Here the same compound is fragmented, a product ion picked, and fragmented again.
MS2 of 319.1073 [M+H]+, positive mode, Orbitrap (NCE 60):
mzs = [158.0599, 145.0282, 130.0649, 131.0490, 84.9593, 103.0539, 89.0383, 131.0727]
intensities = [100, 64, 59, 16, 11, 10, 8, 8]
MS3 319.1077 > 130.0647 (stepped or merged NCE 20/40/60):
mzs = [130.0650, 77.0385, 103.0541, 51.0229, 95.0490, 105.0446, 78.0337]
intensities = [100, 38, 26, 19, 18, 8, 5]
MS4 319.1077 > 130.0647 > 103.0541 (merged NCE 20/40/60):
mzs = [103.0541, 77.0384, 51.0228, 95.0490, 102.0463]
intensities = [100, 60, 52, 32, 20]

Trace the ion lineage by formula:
C19H15N2O3+ -(C10H7NO3)-> C9H8N+ -(CHN)-> C8H7+
Candidate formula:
C19H14N2O3
Suggested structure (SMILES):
O=C(NCc1ccc(-c2ccco2)nc1)c1cc2ccccc2o1
